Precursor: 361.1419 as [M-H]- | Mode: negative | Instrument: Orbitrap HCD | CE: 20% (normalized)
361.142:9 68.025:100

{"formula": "C19H18N6O2", "smiles": "c1ncnn1Cc1ccccc1C(=O)Nc1ccc2c(c1)CCN2C(N)=O"}
